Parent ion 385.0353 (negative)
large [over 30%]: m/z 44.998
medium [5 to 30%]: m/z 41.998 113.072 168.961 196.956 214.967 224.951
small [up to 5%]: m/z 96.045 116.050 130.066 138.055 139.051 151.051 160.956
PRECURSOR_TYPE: [M+HCOO]-
Determine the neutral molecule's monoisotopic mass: 340.0381
Which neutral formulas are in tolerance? C12H10F2N6S2 (-1.6 ppm), C14H14ClN2O4P (-2.6 ppm), C15H14Cl2N2O3 (-3.1 ppm), C7H19ClFN4O2PS2 (+3.3 ppm), C10H11ClF2N4O5 (-4.4 ppm); 68 CHNOPSFCl formulas within 5 ppm
Candidate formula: C15H14Cl2N2O3
Major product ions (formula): 224.951 C10H3Cl2O2-; 196.956 C9H3Cl2O-; 113.072 C5H9N2O-
What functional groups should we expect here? amide; benzene ring; pyrrolidine; furan; aryl chloride
Q: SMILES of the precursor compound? NC(=O)C1CCCN1C(=O)Cc1coc2c(Cl)c(Cl)ccc12
Identify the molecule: (2S)-1-[2-(6,7-dichloro-1-benzofuran-3-yl)acetyl]pyrrolidine-2-carboxamide
Which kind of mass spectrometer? Orbitrap ID-X
CE: 60% (normalized)
